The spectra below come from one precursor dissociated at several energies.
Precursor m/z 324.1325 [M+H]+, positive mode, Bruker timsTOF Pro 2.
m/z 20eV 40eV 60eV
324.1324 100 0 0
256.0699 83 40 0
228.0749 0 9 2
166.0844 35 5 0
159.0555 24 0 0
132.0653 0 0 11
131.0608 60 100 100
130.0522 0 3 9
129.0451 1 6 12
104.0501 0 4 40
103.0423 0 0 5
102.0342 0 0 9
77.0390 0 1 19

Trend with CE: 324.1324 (C16H17F3N3O+) dominant early, 131.0608 (C8H7N2+) dominant late.
FRAGMENTS: 256.0699 C11H9F3N3O+; 166.0844 C7H11F3N+; 159.0555 C9H7N2O+; 131.0608 C8H7N2+; 129.0451 C8H5N2+; 77.0390 C6H5+
FORMULA: C16H16F3N3O
SMILES: CC(C1CC1)N(CC(F)(F)F)C(=O)c1cnc2ccccc2n1
